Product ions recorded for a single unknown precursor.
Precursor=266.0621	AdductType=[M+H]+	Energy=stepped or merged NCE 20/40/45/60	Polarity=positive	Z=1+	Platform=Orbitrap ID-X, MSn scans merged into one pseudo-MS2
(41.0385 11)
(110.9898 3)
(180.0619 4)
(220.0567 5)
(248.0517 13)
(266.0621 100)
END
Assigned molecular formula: C13H9F2NO3
Compound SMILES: O=C(O)c1cn(C2CC2)c2cc(F)c(F)cc2c1=O
